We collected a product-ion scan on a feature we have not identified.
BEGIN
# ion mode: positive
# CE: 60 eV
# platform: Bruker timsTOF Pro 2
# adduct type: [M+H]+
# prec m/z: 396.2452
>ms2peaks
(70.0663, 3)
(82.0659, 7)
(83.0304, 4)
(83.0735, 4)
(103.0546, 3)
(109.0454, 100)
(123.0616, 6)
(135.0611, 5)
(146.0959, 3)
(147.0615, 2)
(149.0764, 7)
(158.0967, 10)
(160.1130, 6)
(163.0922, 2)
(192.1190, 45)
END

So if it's [M+H]+, the molecule itself is 396.2452 - 1.0073 = 395.2379 Da.
My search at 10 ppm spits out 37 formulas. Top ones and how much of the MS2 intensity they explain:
C21H31F2N3O2 -1.3 ppm, 98%
C24H30FN3O +1.6 ppm, 98%
C17H27F2N9 +5.5 ppm, 100%
Spectrum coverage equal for C24H30FN3O and C17H27F2N9. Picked C24H30FN3O, +1.6 ppm, RDBE 11.
Fragment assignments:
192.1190 C12H15FN+, loss of C12H16N2O
158.0967 C11H12N+, loss of C13H19FN2O
149.0764 C10H10F+, loss of C14H21N3O
135.0611 C9H8F+, loss of C15H23N3O
123.0616 C8H8F+, loss of C16H23N3O
109.0454 C7H6F+, loss of C17H25N3O; fluorobenzyl
82.0659 C5H8N+, loss of C19H23FN2O
Cleaved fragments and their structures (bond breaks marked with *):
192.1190 *CN1CCCC1Cc1ccc(F)cc1
158.0967 *CC1CCN(c2ccccc2)C1
149.0764 *CCC(*)Cc1ccc(F)cc1
135.0611 *CC(*)Cc1ccc(F)cc1
All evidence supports C24H30FN3O with the connectivity O=C(CN1CCCC1Cc1ccc(F)cc1)NCC1CCN(c2ccccc2)C1.
